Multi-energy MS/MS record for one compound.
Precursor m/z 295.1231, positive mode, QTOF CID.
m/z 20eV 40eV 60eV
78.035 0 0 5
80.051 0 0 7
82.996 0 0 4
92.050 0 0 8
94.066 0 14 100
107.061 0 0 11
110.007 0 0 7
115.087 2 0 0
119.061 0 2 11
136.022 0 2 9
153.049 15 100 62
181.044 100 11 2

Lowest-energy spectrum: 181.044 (C8H9N2OS+) on top. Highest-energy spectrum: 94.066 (C6H8N+) on top.
ADDUCT: [M+H]+
FRAGMENTS: 181.044 C8H9N2OS+, 153.049 C7H9N2S+, 107.061 C6H7N2+, 94.066 C6H8N+
FORMULA: C13H18N4O2S
NAME: 1-{2-[(4,6-dimethylpyrimidin-2-yl)sulfanyl]acetyl}pyrrolidine-2-carboxamide
SMILES: Cc1cc(C)nc(SCC(=O)N2CCCC2C(N)=O)n1
